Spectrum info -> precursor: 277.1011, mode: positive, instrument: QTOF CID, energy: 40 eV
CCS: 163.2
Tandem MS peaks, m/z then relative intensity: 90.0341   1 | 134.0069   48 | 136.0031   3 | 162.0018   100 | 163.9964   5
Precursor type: [M+H]+. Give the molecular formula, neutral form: C14H16N2O2S. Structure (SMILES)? COC1CCN(C(=O)c2ccc3ncsc3c2)CC1.
